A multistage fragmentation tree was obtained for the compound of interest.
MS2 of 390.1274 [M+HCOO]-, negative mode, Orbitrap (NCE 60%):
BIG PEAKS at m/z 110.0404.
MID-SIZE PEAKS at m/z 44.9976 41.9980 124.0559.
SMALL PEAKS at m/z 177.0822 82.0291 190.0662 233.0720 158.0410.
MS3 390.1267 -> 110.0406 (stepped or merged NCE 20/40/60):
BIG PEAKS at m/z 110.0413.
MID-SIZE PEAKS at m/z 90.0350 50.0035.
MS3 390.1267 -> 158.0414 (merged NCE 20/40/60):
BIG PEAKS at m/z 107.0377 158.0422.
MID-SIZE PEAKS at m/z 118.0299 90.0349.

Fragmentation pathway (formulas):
C19H18F2N3O4- -(C13H13FN2O4)-> C6H5FN-
C19H18F2N3O4- -(C9H13FN2O4)-> C10H5FN-
Question: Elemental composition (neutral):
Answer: C18H17F2N3O2
Question: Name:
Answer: 3-[1-(4-FLUORO-3-METHYLPHENYL)-2-OXOPYRROLIDIN-3-YL]-1-(4-FLUOROPHENYL)UREA
Question: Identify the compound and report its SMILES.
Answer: Cc1cc(N2CCC(NC(=O)Nc3ccc(F)cc3)C2=O)ccc1F
